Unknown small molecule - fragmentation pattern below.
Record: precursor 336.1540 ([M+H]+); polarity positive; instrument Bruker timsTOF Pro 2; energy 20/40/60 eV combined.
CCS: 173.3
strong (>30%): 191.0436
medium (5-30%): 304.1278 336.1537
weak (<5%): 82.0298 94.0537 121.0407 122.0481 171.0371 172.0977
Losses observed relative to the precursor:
CH4O (methanol) to 304.1278
Which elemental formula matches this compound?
C14H20F3N3O3
List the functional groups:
amide; methoxy; pyrrolidine; pyrazole; trifluoromethyl
SMILES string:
C(n1cc(C(=O)N2CC(OC)CC2COC)c(C)n1)C(F)(F)F
